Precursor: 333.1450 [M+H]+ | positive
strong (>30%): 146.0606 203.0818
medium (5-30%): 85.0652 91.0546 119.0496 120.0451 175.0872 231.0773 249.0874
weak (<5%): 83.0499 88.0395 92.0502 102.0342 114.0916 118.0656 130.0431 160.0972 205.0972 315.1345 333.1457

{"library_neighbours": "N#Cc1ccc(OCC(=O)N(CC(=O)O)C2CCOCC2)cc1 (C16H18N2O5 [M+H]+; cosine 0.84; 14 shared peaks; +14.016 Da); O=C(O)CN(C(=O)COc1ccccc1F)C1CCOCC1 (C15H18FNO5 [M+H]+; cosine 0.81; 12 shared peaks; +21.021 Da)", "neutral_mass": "332.1372", "formula": "C17H20N2O5", "precursor_ion": "C17H21N2O5+", "fragments": "231.0773 C12H11N2O3+; 203.0818 C11H11N2O2+; 146.0606 C9H8NO+; 120.0451 C7H6NO+; 85.0652 C5H9O+", "groups": "carboxylic acid; amide; nitrile; benzene ring", "name": "2-[2-(2-cyanophenoxy)-N-(oxan-4-yl)propanamido]acetic acid", "smiles": "c1(C#N)ccccc1OC(C)C(=O)N(CC(=O)O)C1CCOCC1", "instrument": "Bruker timsTOF Pro 2", "collision_energy": "20/40/60 eV combined", "ccs": "173.0"}
